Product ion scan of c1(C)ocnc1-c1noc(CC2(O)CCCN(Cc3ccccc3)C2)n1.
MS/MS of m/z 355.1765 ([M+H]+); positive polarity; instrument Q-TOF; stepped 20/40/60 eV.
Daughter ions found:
| m/z | rel. int. | ion |
|---|---|---|
| 91.0549 | 77 | C7H7+ |
| 124.0516 | 2 | C5H6N3O+ |
| 172.1130 | 5 | C12H14N+ |
| 186.1287 | 20 | C13H16N+ |
| 188.1444 | 4 | C13H18N+ |
| 190.1236 | 11 | C12H16NO+ |
| 229.1345 | 3 |  |
| 232.1340 | 5 |  |
| 257.1290 | 3 | C15H17N2O2+ |
| 309.1719 | 2 | C18H21N4O+ |
| 337.1667 | 8 | C19H21N4O2+ |
| 355.1767 | 100 | C19H23N4O3+ |
Ion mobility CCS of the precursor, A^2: 183.4
